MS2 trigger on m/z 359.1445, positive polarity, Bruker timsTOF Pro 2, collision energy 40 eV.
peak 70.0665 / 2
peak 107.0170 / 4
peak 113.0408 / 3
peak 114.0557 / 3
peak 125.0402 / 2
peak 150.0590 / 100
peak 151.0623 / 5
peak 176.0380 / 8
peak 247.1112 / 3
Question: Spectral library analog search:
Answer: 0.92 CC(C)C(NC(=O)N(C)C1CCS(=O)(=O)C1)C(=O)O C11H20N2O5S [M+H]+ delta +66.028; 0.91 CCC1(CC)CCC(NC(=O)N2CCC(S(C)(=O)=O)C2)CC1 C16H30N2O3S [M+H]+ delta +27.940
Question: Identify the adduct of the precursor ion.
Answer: [M+H]+
Question: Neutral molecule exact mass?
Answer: 358.1363
Question: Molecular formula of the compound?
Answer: C16H23FN2O4S
Question: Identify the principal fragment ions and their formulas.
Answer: 176.0380 C6H10NO3S+, 150.0590 C5H12NO2S+, 107.0170 C3H7O2S+
Question: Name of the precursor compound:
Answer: N-[2-(3-fluorophenoxy)butyl]-3-methyl-1,1-dioxo-1lambda6-thiomorpholine-4-carboxamide
Question: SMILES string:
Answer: CCC(CNC(=O)N1CCS(=O)(=O)CC1C)Oc1cccc(F)c1
